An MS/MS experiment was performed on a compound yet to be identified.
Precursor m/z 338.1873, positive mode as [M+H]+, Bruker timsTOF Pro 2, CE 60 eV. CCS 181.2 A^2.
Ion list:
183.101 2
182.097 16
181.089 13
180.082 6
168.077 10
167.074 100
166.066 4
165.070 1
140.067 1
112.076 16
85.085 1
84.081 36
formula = C20H23N3O2
smiles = C1CCC(=O)N(CC(=O)NC(c2cccc(C)c2)c2ccccn2)C1
